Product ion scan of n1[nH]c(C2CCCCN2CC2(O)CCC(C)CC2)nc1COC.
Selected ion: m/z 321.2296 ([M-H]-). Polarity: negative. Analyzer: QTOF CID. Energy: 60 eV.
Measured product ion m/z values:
94.0423:9 <C4H4N3->
95.0489:28 <C6H7O->
106.0408:24 <C5H4N3->
107.0481:18
108.0565:70 <C5H6N3->
110.0723:4 <C5H8N3->
112.0510:7 <C4H6N3O->
121.0639:9 <C8H9O->
125.0589:7
137.0480:7 <C5H5N4O->
138.0661:100 <C6H8N3O->
148.0887:5 <C8H10N3->
149.1043:5
165.0767:9 <C7H9N4O->
165.1134:5 <C8H13N4->
179.1307:12 <C9H15N4->
193.1087:13 <C9H13N4O->
195.1255:80 <C9H15N4O->
209.1412:16 <C10H17N4O->
303.2190:7 <C17H27N4O->
